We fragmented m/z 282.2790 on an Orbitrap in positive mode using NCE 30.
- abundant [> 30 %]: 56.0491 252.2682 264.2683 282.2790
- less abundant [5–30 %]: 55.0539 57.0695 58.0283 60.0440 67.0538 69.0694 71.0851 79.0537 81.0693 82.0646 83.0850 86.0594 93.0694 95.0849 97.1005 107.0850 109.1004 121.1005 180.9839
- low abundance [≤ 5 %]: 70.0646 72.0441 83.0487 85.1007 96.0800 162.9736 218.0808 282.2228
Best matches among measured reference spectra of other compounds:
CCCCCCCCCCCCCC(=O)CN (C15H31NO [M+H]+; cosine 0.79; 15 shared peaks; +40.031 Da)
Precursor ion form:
[M+H-H2O]+
Possible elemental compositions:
C18H37NO2 (-0.5 ppm)
Give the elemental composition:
C18H37NO2
Annotate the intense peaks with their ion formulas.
264.2683 C18H34N+; 252.2682 C17H34N+; 95.0849 C7H11+; 69.0694 C5H9+; 56.0491 C3H6N+
Anything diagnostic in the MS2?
264.2683 = d18:1 sphingoid base, 57.0695 = butyl cation
Ontology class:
Amines
Biosynthetic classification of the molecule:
Fatty acids; Sphingolipids; Sphingoid bases
Annotated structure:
CCCCCCCCCCCCCC=CC(O)C(N)CO
Identify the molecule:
sphingosine
Where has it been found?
Homo sapiens
